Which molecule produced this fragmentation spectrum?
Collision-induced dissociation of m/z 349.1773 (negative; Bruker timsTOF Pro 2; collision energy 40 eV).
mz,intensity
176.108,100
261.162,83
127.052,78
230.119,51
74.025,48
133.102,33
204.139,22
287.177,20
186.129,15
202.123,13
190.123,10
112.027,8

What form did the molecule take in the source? [M-H]-. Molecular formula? C18H26N2O5. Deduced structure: CC(NC(=O)c1ccc(C(C)(C)C)cc1)C(=O)NC(C(=O)O)C(C)O.
